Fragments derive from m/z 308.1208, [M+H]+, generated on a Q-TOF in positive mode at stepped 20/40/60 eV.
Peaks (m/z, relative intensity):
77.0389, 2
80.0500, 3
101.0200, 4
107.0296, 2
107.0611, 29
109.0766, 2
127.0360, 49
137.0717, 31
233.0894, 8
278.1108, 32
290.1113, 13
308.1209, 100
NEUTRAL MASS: 307.1132
FRAGMENTS: 290.1113 C15H14F2N3O+, 278.1108 C14H14F2N3O+, 127.0360 C7H5F2+
FORMULA: C15H15F2N3O2
RDBE: 9
NAME: N-[(3,5-difluorophenyl)methyl]-2-{2H,4H,6H,7H-pyrano[4,3-c]pyrazol-2-yl}acetamide
SMILES: O=C(Cn1cc2c(n1)CCOC2)NCc1cc(F)cc(F)c1
